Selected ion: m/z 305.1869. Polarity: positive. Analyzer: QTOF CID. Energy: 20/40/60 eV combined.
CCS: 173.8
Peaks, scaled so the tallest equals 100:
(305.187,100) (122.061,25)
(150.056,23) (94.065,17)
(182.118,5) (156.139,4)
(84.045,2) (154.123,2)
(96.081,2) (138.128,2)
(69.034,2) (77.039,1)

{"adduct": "[M+H]+", "formula": "C17H24N2O3", "smiles": "c1(C(=O)N2CCCC3(CCCCO3)C2)oc(C2CC2)nc1C"}
